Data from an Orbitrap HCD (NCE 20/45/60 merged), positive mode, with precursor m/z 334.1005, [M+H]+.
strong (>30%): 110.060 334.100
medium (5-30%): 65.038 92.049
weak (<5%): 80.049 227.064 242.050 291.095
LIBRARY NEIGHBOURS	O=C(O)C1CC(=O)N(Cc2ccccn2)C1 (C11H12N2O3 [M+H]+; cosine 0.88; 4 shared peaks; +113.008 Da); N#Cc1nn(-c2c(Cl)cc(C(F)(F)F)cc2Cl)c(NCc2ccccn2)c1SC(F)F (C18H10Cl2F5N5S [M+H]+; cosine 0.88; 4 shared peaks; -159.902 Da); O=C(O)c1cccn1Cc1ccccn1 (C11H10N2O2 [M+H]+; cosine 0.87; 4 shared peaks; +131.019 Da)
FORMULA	C19H15N3OS
PRECURSOR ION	C19H16N3OS+
FRAGMENTS	92.049 C6H6N+
SMILES	n1(Cc2ccccn2)cnc2c(-c3ccc(C)cc3)csc2c1=O
NAME	7-(4-METHYLPHENYL)-3-[(PYRIDIN-2-YL)METHYL]-3H,4H-THIENO[3,2-D]PYRIMIDIN-4-ONE
